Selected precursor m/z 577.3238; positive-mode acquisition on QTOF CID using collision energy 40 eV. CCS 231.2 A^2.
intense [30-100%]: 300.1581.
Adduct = [2M+Na]+
Formula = C16H23NO3
Fragments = 300.1581 C16H23NNaO3+
